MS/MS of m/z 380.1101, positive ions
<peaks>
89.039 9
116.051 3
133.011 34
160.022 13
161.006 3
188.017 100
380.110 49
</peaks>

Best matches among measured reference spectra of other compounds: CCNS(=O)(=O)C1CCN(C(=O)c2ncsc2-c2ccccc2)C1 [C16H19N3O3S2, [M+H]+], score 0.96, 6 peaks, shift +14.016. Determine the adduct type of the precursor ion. [M+H]+. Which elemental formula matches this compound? C17H21N3O3S2. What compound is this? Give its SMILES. CS(=O)(=O)NCC1CCCN(C(=O)c2ncsc2-c2ccccc2)C1. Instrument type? Bruker timsTOF Pro 2. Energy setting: stepped 20/40/60 eV. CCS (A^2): 248.6.
